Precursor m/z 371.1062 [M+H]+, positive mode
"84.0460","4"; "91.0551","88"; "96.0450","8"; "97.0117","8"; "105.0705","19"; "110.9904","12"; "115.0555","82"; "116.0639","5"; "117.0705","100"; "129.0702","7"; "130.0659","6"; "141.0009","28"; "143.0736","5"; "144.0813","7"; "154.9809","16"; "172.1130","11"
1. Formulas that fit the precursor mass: C19H18N2O4S (+0.5 ppm), C22H15ClN4 (+1.1 ppm), C11H18Cl2F2N8 (-2.8 ppm), C11H16F6N2O5 (+7.0 ppm); 138 CHNOPSFCl formulas within 10 ppm
2. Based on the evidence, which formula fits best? C19H18N2O4S
3. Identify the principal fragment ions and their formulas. 172.1130 C12H14N+; 154.9809 C6H3O3S+; 141.0009 C6H5O2S+; 117.0705 C9H9+; 115.0555 C9H7+; 110.9904 C5H3OS+; 105.0705 C8H9+; 91.0551 C7H7+
4. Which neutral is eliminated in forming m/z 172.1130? C7H5NO4S
5. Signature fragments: 91.0551 = benzyl/tropylium
6. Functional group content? carboxylic acid; amide; lactam; benzene ring; thiophene
7. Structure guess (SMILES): O=C(O)c1ccc(C(=O)NC2CC(=O)N(C3CC3c3ccccc3)C2)s1
8. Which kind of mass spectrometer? Bruker timsTOF Pro 2
9. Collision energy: 60 eV
10. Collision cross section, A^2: 193.1
